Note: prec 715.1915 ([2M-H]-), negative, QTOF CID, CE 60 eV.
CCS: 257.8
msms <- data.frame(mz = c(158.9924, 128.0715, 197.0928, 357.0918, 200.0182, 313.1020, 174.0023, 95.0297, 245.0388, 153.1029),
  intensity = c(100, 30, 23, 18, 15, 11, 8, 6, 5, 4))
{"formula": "C15H19FN2O5S", "smiles": "CC(NS(=O)(=O)c1ccc(F)cc1)C(=O)NC1(C(=O)O)CCCC1"}
